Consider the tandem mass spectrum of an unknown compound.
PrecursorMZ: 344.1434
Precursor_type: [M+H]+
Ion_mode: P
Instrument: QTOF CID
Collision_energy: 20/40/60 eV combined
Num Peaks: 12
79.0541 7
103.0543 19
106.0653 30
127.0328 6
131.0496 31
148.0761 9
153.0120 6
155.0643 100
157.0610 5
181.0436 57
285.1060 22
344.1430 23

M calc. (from [M+H]+): 344.1434 - 1.0073 = 343.1361 Da
Accurate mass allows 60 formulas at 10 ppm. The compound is C18H21N3O2S (+2.0 ppm, 10 rings plus double bonds).
Explained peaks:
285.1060 C16H17N2OS+, loss of C2H5NO
181.0436 C8H9N2OS+, loss of C10H13NO
155.0643 C7H11N2S+, loss of C11H11NO2
131.0496 C9H7O+, loss of C9H15N3OS
106.0653 C7H8N+, loss of C11H14N2O2S
So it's CC(=O)NC(CC(=O)Nc1nc2c(s1)CCCC2)c1ccccc1, which fits C18H21N3O2S.
